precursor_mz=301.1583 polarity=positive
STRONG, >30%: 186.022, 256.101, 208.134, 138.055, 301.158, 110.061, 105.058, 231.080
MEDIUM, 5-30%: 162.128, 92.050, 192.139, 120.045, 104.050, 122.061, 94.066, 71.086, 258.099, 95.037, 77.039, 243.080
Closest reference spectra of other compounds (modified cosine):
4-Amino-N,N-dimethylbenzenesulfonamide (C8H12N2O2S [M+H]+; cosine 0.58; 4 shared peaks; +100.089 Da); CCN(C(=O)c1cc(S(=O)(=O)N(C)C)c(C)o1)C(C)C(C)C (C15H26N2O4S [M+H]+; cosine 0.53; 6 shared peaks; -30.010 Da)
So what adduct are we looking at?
[M+H]+
Which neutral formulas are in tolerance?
C14H24N2O3S (+0.9 ppm), C12H26F2N2S2 (+1.6 ppm), C9H19F3N6O2 (-3.8 ppm), C19H21FO2 (-5.1 ppm), C11H26Cl2N4O (+8.9 ppm); 31 CHNOPSFCl formulas within 10 ppm
Best-fit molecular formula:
C14H24N2O3S
Fragment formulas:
256.101 C12H18NO3S+; 186.022 C7H8NO3S+; 105.058 C7H7N+
Proposed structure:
COc1cc(NCC(C)(C)C)ccc1S(=O)(=O)N(C)C
Library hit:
4-[(2,2-dimethylpropyl)amino]-2-methoxy-N,N-dimethylbenzene-1-sulfonamide
Instrument:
Bruker timsTOF Pro 2
CE:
stepped 20/40/60 eV
CCS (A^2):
179.6
